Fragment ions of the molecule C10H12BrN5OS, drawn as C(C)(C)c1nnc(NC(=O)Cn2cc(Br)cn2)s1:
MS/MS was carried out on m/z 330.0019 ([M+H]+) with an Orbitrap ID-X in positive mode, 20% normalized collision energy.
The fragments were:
97.076, 9 | 144.059, 100 | 156.059, 11 | 158.955, 13 | 184.054, 38 | 186.950, 16 | 330.002, 59
